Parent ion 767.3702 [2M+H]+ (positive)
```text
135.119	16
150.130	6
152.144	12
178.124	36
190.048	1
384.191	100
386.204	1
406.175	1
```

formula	C19H24F3N3O2
fragments	152.144 C10H18N+
groups	urea; pyridine; trifluoromethyl
smiles	O=C(NCc1cccnc1OCC(F)(F)F)N1CC2CC3CC(C2)CC1C3
instrument	Bruker timsTOF Pro 2
collision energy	60 eV
ccs	266.6
